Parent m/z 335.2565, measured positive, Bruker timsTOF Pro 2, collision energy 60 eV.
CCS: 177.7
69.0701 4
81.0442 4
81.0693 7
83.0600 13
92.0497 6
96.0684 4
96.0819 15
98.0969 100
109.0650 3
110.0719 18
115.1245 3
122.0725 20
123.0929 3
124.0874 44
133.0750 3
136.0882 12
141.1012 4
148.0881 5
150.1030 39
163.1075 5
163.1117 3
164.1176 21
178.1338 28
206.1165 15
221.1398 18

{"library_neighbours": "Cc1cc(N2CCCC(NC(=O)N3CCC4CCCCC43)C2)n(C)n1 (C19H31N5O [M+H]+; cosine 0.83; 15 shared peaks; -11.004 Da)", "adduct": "[M+H]+", "formula": "C17H30N6O", "precursor_ion": "C17H31N6O+", "smiles": "Cc1cc(N2CCCC(NC(=O)N3CCCCC3CN)C2)n(C)n1"}
